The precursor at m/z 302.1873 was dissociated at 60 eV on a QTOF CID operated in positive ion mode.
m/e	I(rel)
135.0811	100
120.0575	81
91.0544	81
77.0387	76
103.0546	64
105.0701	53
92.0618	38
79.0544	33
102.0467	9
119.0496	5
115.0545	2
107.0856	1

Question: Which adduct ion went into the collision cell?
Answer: [M+H]+
Question: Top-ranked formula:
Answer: C17H23N3O2
Question: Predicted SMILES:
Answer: COc1cc(CNc2nnc(CC3CCCC3)o2)ccc1C
Question: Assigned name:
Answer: 5-(cyclopentylmethyl)-N-[(3-methoxy-4-methylphenyl)methyl]-1,3,4-oxadiazol-2-amine
